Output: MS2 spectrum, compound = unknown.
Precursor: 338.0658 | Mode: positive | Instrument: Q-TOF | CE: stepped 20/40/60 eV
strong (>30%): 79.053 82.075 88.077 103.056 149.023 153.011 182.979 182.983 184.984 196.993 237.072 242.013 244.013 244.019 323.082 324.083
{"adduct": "[M+H]+", "formula": "C13H14F3NO4S", "name": "2-methyl-1-[2-(trifluoromethyl)benzenesulfonyl]pyrrolidine-2-carboxylic acid", "smiles": "CC1(C(=O)O)CCCN1S(=O)(=O)c1ccccc1C(F)(F)F"}
